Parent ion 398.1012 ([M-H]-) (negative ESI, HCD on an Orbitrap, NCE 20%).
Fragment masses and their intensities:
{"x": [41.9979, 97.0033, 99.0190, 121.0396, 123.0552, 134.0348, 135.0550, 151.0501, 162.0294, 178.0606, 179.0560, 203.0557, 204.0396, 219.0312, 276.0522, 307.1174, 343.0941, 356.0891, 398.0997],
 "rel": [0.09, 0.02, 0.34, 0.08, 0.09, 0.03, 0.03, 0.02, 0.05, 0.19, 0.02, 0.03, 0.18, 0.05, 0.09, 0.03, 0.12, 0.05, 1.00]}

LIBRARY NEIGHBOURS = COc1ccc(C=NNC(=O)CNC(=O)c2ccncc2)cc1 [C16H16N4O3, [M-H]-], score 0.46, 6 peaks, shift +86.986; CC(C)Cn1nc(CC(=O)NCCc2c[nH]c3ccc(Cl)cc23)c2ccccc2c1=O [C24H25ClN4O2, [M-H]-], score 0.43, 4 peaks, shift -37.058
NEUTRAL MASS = 399.1098
CANDIDATE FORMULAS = C14H18ClF4N5O2 (-0.1 ppm), C12H23ClFN7OS2 (+1.7 ppm), C19H18ClN5O3 (-3.4 ppm), C17H25ClF3NS2 (+3.9 ppm), C15H22ClN7S2 (+4.5 ppm); 81 CHNOPSFCl formulas within 5 ppm
FORMULA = C19H18ClN5O3
FRAGMENTS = 356.0891 C17H15ClN5O2-; 204.0396 C9H6N3O3-; 203.0557 C9H7N4O2-; 178.0606 C8H8N3O2-; 162.0294 C7H4N3O2-; 41.9979 CNO-
NAME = N-[2-(5-CHLORO-1H-INDOL-3-YL)ETHYL]-2-{3,4-DIMETHYL-7-OXO-6H,7H-[1,2]OXAZOLO[3,4-D]PYRIDAZIN-6-YL}ACETAMIDE
SMILES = Cc1nn(CC(=O)NCCc2c[nH]c3ccc(Cl)cc23)c(=O)c2noc(C)c12
